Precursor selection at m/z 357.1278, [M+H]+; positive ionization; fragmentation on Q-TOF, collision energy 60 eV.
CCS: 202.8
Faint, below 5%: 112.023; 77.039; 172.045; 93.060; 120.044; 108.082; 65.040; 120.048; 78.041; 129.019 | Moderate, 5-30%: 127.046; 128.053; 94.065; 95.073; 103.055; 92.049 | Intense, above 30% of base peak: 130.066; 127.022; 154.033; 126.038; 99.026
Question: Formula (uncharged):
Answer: C19H20N2O3S
Question: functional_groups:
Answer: ester; amide; benzene ring; indole; thiophene
Question: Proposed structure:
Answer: CCOC(=O)c1c(NC(=O)Cc2c[nH]c3ccccc23)sc(C)c1C
